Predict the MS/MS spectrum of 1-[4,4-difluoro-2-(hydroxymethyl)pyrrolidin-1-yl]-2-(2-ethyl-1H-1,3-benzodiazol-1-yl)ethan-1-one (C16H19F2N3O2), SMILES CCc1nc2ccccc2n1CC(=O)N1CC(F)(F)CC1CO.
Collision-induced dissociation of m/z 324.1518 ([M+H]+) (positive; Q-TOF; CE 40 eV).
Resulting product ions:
intense (above 30% of base peak): 324.1523 [C16H20F2N3O2+],159.0921 [C10H11N2+],147.0921 [C9H11N2+],120.0624 [C5H8F2N+],187.0869 [C11H11N2O+]. moderate (5-30%): 150.0729 [C6H10F2NO+],205.0974,100.0561 [C5H7FN+],145.0764 [C9H9N2+],80.0501,146.0837 [C9H10N2+],304.1458 [C16H19FN3O2+],132.0668 [C8H8N2+]. faint (below 5%): 136.0575 [C5H8F2NO+],178.0677 [C7H10F2NO2+],131.0607 [C8H7N2+],119.0584,86.0406 [C4H5FN+],102.0717 [C5H9FN+],81.0341.
Collision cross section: 173.6
